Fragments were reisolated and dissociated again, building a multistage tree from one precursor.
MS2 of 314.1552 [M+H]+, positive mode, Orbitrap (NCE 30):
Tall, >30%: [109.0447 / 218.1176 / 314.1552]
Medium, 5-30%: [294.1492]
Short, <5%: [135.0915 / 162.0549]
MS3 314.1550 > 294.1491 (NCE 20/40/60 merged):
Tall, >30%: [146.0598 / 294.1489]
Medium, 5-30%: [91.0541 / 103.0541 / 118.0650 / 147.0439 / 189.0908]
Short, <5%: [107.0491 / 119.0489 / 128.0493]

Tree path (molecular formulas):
C19H21FNO2+ -(FH)-> C19H20NO2+
{"formula": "C19H20FNO2", "smiles": "CCCOc1cccc2c1CCN(Cc1ccc(F)cc1)C2=O"}
